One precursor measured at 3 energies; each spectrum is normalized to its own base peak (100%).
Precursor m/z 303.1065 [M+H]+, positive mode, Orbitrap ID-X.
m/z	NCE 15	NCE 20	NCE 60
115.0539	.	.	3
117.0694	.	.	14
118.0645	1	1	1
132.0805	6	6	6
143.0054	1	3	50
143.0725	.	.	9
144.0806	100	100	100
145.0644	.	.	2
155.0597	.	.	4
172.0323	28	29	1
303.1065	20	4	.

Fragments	172.0323 C8H8ClFN+, 144.0806 C10H10N+, 143.0054 C7H5ClF+
Formula	C17H16ClFN2
Smiles	Fc1cccc(Cl)c1CNCCc1c[nH]c2ccccc12
